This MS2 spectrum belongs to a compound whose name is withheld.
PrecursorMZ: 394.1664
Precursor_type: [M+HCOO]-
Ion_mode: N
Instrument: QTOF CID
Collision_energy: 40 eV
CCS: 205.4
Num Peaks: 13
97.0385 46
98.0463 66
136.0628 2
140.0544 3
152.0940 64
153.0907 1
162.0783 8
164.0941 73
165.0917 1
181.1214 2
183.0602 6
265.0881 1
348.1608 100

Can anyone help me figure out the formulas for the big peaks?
348.1608 C15H22N7OS-, 164.0941 C7H10N5-, 162.0783 C7H8N5-, 152.0940 C6H10N5-, 98.0463 C2H4N5-
What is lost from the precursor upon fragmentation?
CH2O2 (formic acid from the adduct) to 348.1608
So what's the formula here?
C15H23N7OS
Annotated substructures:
amide; aniline nitrogen; piperidine; thiazole
Top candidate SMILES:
CC(C)(C)c1nc(C(=O)N2CCC(Nc3nc(N)n[nH]3)CC2)cs1
